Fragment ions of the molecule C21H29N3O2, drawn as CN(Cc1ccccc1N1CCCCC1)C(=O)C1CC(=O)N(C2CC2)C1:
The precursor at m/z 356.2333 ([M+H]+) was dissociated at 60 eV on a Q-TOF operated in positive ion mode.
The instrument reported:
mz & intensity \\
174.128 & 1.00 \\
118.065 & 0.91 \\
146.097 & 0.84 \\
131.073 & 0.35 \\
91.054 & 0.34 \\
130.066 & 0.20 \\
117.058 & 0.14 \\
144.082 & 0.11 \\
120.081 & 0.09 \\
172.112 & 0.08 \\
106.066 & 0.07 \\
159.104 & 0.05 \\
158.097 & 0.04 \\
105.070 & 0.04 \\
133.087 & 0.03 \\
129.070 & 0.02 \\
CCS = 180.3
